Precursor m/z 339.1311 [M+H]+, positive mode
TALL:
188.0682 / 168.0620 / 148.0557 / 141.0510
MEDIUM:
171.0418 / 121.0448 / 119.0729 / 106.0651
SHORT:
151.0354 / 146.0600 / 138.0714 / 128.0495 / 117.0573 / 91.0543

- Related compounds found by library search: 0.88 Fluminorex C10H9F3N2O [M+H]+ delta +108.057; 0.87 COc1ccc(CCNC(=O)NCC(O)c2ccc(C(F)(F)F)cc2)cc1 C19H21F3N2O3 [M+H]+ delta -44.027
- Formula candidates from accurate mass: C11H19FN4O7 (+0.1 ppm), C15H22N4OS2 (+0.9 ppm), C17H17F3N2O2 (-1.2 ppm), C9H20Cl2N10 (-3.3 ppm); 35 CHNOPSFCl formulas within 5 ppm
- Formula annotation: C17H17F3N2O2
- Key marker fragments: 91.0543 = benzyl/tropylium
- Annotated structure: C(O)(CNC(=O)Nc1ccc(C)cc1)c1ccc(C(F)(F)F)cc1
- MS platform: Orbitrap ID-X
- Collision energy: 60% (normalized)
